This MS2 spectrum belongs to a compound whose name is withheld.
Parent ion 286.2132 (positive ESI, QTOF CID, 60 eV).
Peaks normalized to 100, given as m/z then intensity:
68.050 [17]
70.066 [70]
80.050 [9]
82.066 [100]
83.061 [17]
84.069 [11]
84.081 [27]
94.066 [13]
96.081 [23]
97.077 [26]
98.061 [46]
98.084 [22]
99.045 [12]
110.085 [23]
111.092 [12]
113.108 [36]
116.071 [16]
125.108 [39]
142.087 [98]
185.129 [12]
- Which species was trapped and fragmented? [M+H]+
- Suggest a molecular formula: C14H27N3O3
- Top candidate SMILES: COCC(=O)N1CCN(C(C)C(=O)NC(C)(C)C)CC1
